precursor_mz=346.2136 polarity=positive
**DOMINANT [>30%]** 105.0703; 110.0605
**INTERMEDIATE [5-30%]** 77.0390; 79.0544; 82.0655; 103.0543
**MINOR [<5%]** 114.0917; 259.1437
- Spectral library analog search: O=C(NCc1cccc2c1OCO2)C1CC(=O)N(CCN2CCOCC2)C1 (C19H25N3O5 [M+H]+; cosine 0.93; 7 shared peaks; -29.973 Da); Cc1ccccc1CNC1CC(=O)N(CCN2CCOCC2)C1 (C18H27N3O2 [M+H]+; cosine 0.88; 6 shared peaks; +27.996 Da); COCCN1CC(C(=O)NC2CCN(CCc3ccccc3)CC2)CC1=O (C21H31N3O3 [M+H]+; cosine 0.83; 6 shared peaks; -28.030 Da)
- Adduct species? [M+H]+
- Which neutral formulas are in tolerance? C19H27N3O3 (+3.1 ppm), C14H28ClN7O (+5.6 ppm), C19H30ClF2N (+8.2 ppm), C16H29ClFN5 (-9.4 ppm); 26 CHNOPSFCl formulas within 10 ppm
- Molecular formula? C19H27N3O3
- formula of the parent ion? C19H28N3O3+
- Product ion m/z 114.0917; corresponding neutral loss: C13H16N2O2
- Key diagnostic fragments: 77.0390 = phenyl
- Any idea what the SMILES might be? Cc1ccccc1CNC(=O)C1CC(=O)N(CCN2CCOCC2)C1
- Instrument: Bruker timsTOF Pro 2
- Collision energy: 60 eV
- Collision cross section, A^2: 179.9
